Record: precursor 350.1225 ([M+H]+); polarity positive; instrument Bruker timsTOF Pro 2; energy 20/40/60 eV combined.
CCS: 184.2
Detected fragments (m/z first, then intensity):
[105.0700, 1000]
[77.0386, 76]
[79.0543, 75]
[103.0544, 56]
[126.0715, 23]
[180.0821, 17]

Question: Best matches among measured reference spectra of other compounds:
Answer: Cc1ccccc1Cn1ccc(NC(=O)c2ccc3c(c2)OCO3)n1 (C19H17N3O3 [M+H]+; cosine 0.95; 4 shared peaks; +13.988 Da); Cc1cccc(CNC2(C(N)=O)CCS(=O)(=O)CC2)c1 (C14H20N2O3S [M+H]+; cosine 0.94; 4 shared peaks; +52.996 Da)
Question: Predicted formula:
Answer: C18H20FNO3S
Question: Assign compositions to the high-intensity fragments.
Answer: 105.0700 C8H9+; 79.0543 C6H7+; 77.0386 C6H5+
Question: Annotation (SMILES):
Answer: c1(CS(=O)(=O)CCC(=O)Nc2cc(C)ccc2F)cccc(C)c1
Question: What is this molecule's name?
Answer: N-(2-fluoro-5-methylphenyl)-3-[(3-methylphenyl)methanesulfonyl]propanamide
